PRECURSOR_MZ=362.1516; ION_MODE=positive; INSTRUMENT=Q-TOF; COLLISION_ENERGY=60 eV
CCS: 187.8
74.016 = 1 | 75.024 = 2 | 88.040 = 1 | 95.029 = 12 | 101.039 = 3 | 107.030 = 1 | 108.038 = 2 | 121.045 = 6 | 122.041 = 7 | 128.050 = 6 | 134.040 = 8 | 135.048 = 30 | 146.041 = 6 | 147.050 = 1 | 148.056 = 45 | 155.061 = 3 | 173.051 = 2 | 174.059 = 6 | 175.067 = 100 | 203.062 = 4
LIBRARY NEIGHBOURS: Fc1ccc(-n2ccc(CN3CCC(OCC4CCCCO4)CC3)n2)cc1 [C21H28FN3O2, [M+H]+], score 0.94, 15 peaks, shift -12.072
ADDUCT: [M+H]+
NEUTRAL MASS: 361.1438
FORMULA: C18H20FN3O4
SMILES: N(CC(=O)O)(C(=O)Cc1ccn(-c2ccc(F)cc2)n1)C1CCOCC1
